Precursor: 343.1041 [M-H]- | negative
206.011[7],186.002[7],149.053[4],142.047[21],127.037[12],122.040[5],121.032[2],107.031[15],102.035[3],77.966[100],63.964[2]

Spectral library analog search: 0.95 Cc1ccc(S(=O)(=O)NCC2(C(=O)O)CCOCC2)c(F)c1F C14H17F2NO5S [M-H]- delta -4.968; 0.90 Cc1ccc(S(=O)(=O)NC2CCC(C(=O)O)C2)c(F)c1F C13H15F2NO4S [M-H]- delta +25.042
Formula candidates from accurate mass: C14H18F2N4O2S (-1.4 ppm), C16H22ClFN2OS (-3.4 ppm), C13H17FN4O6 (-5.3 ppm); 80 CHNOPSFCl formulas within 10 ppm
Which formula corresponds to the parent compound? C14H18F2N4O2S
Identify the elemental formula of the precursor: C14H17F2N4O2S-
Write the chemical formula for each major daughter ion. 206.011 C7H6F2NO2S-; 127.037 C7H5F2-; 107.031 C7H4F-; 77.966 NO2S-
Annotation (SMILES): Cc1nnc(C(NS(=O)(=O)c2cc(F)c(C)cc2F)C(C)C)[nH]1
Instrument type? Bruker timsTOF Pro 2
Collision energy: 60 eV
CCS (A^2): 175.3
